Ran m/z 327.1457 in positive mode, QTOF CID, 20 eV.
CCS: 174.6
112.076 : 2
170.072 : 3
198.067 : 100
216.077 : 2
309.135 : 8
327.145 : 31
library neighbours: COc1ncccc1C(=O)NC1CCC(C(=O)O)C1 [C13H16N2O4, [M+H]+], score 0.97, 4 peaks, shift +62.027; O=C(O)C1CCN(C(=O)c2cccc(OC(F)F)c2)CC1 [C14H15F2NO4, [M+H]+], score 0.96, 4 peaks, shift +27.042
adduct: [M+H]+
candidate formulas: C17H18N4O3 (+1.6 ppm), C12H24FN2O5P (-6.9 ppm), C13H24ClFN2O4 (-7.5 ppm), C15H17F3N4O (+9.1 ppm), C15H28Cl2O3 (-9.6 ppm); 46 CHNOPSFCl formulas within 10 ppm
formula: C17H18N4O3
fragments: 309.135 C17H17N4O2+, 198.067 C11H8N3O+
smiles: O=C(O)C1CCCN(C(=O)c2cccc(Nc3cnccn3)c2)C1
name: 1-{3-[(pyrazin-2-yl)amino]benzoyl}piperidine-3-carboxylic acid
